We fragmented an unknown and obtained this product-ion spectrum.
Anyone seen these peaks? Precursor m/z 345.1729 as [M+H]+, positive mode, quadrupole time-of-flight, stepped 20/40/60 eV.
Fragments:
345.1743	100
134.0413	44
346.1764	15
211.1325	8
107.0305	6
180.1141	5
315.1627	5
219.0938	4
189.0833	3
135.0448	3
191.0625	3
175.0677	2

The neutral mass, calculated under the [M+H]+ assumption, is 345.1729 - 1.0073 = 344.1656 Da.
Of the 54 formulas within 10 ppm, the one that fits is C18H21FN4O2 (+2.2 ppm, RDBE 10).
Peak-by-peak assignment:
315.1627 C17H20FN4O+, loss of formaldehyde (CH2O)
219.0938 C12H12FN2O+, loss of C6H10N2O
189.0833 C11H10FN2+, loss of C7H12N2O2
134.0413 C8H5FN+, loss of C10H17N3O2
107.0305 C7H4F+, loss of C11H18N4O2
Answer: C18H21FN4O2, Fc1c(C#N)cccc1CNC1CCOC1c1cnn(CCOC)c1
Why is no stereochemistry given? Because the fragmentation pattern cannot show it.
